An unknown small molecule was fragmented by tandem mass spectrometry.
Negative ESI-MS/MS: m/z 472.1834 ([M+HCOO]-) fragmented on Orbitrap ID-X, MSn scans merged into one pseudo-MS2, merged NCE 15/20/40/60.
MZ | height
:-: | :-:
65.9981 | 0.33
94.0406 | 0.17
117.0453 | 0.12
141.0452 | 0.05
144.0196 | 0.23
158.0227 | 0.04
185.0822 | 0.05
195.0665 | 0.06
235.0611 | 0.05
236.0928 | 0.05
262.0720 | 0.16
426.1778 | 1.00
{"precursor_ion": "C23H22N9O3-", "neutral_losses": "CH2O2 (formic acid from the adduct) to 426.1778", "formula": "C22H21N9O", "groups": "amide; aniline nitrogen; benzene ring; piperazine; imidazole; pyrimidine", "smiles": "O=C(c1cn(-c2cc(Nc3ccccc3)ncn2)cn1)N1CCN(c2ncccn2)CC1", "name": "N-PHENYL-6-{4-[4-(PYRIMIDIN-2-YL)PIPERAZINE-1-CARBONYL]-1H-IMIDAZOL-1-YL}PYRIMIDIN-4-AMINE"}
